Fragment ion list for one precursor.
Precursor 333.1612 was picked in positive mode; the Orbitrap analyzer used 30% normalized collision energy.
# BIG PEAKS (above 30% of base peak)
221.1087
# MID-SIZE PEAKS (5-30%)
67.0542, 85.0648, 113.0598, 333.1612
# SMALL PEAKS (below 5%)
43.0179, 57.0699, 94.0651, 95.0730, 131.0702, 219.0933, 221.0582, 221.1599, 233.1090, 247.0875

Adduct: [M+H]+
Formula: C18H21FN2O3
Smiles: O=C(C1CCCOC1)N1CCC(c2noc3cc(F)ccc23)CC1
